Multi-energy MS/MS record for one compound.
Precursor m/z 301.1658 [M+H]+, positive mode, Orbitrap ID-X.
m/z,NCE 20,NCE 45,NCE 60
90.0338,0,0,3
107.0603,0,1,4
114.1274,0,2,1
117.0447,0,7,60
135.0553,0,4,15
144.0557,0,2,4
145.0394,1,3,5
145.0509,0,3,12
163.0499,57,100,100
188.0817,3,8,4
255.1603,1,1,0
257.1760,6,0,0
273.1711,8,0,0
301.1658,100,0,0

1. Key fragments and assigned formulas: 135.0553 C7H7N2O+, 117.0447 C7H5N2+
2. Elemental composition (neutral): C16H20N4O2
3. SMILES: CC(C)CC1C(=O)NCCN1C(=O)c1cc2cnccc2[nH]1
